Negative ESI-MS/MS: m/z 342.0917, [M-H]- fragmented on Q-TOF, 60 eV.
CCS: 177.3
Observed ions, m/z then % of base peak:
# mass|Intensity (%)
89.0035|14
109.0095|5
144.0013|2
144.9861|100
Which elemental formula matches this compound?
C16H19ClFNO4
Any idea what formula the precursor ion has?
C16H18ClFNO4-
RDB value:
7
Structural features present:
amide, alcohol, benzene ring, aryl fluoride, aryl chloride
Identify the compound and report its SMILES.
C1C(O)C2(CCOCC2)C1NC(=O)COc1ccc(Cl)c(F)c1
